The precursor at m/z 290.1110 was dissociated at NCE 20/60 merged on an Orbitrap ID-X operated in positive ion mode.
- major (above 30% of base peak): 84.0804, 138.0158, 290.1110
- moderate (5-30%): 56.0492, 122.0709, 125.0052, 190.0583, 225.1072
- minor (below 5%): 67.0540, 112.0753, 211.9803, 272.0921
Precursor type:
[M+H]+
Precursor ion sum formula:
C12H15F3N3O2+
The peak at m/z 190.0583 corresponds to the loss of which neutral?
C5H8O2
Deduce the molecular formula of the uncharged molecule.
C12H14F3N3O2
Give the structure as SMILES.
Cc1nc(N2CCCC(C(=O)O)C2)cc(C(F)(F)F)n1
Molecule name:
(3R)-1-[2-methyl-6-(trifluoromethyl)pyrimidin-4-yl]piperidine-3-carboxylic acid
